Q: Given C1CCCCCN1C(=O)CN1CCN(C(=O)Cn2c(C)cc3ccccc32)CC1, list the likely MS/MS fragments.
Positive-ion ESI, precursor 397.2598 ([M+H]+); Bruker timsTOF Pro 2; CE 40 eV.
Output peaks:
- Intense (over 30%): 270.1609 [C16H20N3O+] 144.0816 [C10H10N+]
- Moderate (5 to 30%): 146.0972 [C10H12N+]
- Faint (up to 5%): 241.1343 [C15H17N2O+] 238.1918 [C13H24N3O+] 227.1181 [C14H15N2O+] 111.0921 [C6H11N2+] 98.0837 [C5H10N2+] 97.0764 [C5H9N2+]
